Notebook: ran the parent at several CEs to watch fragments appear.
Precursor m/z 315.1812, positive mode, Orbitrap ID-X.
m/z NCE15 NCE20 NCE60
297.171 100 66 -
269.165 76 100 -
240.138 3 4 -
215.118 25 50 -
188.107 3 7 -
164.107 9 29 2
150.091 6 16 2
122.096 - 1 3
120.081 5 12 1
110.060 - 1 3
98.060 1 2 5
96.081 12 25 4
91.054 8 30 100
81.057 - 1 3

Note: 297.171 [C17H21N4O+] is the top peak at low CE, replaced by 91.054 [C7H7+] once the energy is high.
Adduct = [M+H]+
Fragments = 297.171 C17H21N4O+, 164.107 C10H14NO+, 150.091 C9H12NO+, 120.081 C8H10N+, 96.081 C6H10N+, 91.054 C7H7+
Formula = C17H22N4O2
Smiles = CC(C)(O)c1cn(CC2CC(=O)N(Cc3ccccc3)C2)nn1
Name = 1-benzyl-4-{[4-(2-hydroxypropan-2-yl)-1H-1,2,3-triazol-1-yl]methyl}pyrrolidin-2-one
